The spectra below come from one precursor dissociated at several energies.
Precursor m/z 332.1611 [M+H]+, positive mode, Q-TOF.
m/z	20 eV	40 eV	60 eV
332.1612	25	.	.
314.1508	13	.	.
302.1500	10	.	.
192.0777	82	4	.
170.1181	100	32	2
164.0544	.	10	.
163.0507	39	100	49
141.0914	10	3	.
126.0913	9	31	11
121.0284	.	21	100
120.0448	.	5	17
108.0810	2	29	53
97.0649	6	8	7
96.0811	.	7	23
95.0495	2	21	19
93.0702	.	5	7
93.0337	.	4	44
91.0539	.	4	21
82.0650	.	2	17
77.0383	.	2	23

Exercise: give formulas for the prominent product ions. 314.1508 C17H20N3O3+; 192.0777 C9H10N3O2+; 170.1181 C9H16NO2+; 163.0507 C8H7N2O2+; 141.0914 C8H13O2+; 126.0913 C7H12NO+; 108.0810 C7H10N+; 96.0811 C6H10N+
Formula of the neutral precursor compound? C17H21N3O4
Top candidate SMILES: Oc1cccc(-c2nnc(CNC3CCOC34CCOCC4)o2)c1
